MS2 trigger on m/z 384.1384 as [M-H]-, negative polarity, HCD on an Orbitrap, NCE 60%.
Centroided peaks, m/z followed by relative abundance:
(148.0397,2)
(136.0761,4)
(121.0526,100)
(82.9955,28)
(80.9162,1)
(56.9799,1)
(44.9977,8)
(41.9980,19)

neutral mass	385.1460
candidate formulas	C20H23N3O3S (-0.9 ppm), C13H23N9OS2 (-2.7 ppm), C11H22F2N7O4P (+4.6 ppm); 51 CHNOPSFCl formulas within 5 ppm
formula	C20H23N3O3S
fragments	121.0526 C7H7NO-, 82.9955 C4H3S-, 41.9980 CNO-
diagnostic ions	41.9980 = cyanate
groups	amide; methoxy; urea; benzene ring; piperidine; pyrrolidine; thiophene
smiles	COc1ccc(C)cc1NC(=O)N1CC2CC(NC(=O)c3cccs3)C1C2
